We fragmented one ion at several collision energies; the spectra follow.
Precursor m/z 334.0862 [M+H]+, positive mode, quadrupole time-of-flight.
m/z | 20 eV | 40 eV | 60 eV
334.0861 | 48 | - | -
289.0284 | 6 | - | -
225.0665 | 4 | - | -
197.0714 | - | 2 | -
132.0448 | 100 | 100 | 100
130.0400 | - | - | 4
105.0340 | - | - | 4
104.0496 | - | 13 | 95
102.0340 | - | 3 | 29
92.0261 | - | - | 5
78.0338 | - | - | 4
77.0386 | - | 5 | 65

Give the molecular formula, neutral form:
C15H15N3O4S
Annotated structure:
CN(C)S(=O)(=O)c1ccc(=O)n(Cc2nc3ccccc3o2)c1
Assigned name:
1-[(1,3-benzoxazol-2-yl)methyl]-N,N-dimethyl-6-oxo-1,6-dihydropyridine-3-sulfonamide
